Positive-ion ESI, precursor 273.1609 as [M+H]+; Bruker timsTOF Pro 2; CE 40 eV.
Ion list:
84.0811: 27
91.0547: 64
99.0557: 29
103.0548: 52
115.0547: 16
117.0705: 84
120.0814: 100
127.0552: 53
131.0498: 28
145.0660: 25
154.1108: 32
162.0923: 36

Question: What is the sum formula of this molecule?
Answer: C16H20N2O2
Question: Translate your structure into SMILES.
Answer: O=C1CCN(CC2CC2)C(=O)C(Cc2ccccc2)N1
